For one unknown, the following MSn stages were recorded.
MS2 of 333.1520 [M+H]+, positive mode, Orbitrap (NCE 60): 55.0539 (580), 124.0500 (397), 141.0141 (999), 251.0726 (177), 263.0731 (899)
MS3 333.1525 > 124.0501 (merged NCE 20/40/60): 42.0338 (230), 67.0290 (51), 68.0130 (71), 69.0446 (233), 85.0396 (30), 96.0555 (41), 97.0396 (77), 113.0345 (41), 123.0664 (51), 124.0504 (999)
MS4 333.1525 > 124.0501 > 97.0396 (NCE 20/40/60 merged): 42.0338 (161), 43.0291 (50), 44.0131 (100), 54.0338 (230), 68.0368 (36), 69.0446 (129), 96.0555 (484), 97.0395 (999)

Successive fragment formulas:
C17H19F2N4O+ -(C12H13F2N)-> C5H6N3O+ -(CHN)-> C4H5N2O+
formula	C17H18F2N4O
name	N-[2-(AZEPAN-1-YL)PYRIMIDIN-5-YL]-2,5-DIFLUOROBENZAMIDE
smiles	O=C(Nc1cnc(N2CCCCCC2)nc1)c1cc(F)ccc1F
